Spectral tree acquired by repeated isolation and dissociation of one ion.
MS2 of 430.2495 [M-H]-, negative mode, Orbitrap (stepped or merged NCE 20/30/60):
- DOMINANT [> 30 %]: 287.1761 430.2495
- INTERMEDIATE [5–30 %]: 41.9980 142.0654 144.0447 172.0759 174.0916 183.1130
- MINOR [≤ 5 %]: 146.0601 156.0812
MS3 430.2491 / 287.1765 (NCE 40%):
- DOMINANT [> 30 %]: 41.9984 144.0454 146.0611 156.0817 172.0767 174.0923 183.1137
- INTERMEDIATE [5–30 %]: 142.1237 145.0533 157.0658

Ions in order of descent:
C27H32N3O2-, minus C10H9N gives C17H23N2O2-
1. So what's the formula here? C27H33N3O2
2. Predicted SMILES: c1cccc2[nH]cc(CCN3C(=O)c4ccccc4CCC3(C)C(=O)NCCC(C)C)c12
